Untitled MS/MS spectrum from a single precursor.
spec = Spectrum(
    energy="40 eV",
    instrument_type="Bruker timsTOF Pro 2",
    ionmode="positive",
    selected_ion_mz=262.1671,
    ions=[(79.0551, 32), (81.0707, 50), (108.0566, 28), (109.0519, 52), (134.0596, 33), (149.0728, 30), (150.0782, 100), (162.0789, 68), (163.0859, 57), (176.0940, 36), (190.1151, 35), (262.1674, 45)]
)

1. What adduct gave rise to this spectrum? [M+H]+
2. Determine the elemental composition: C13H19N5O
3. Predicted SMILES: N1(c2cc(C)nc3ncnn23)CCCCC1COC
